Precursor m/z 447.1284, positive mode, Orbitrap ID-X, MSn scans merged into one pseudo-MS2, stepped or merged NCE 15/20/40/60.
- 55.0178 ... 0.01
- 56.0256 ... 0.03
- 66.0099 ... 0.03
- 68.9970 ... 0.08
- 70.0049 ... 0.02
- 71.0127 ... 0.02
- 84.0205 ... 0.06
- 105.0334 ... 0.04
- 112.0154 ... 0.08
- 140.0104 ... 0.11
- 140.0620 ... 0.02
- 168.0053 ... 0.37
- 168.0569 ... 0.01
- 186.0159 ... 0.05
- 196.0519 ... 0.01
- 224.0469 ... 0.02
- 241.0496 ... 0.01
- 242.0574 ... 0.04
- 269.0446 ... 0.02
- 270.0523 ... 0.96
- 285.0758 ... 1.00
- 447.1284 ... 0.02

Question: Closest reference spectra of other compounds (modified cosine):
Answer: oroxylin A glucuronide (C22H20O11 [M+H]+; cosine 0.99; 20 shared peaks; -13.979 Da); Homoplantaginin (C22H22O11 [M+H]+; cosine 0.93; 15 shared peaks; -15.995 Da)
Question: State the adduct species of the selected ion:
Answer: [M+H]+
Question: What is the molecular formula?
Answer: C22H22O10
Question: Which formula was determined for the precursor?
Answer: C22H23O10+
Question: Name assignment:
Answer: Oroxylin 7-O-glucoside
Question: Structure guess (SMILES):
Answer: COc1c(OC2OC(CO)C(O)C(O)C2O)cc2oc(-c3ccccc3)cc(=O)c2c1O
